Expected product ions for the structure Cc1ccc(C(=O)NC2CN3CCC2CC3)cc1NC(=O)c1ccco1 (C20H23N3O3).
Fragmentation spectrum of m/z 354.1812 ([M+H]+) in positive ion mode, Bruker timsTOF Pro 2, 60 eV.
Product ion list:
dominant (over 30%) | 79.0550 82.0659 95.0134 110.0973 144.0815 172.0767 200.0716 228.0664
intermediate (5 to 30%) | 77.0391 81.0339 81.0704 94.0657 107.0498 127.0551 128.0619 143.0741
Collision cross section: 196.9
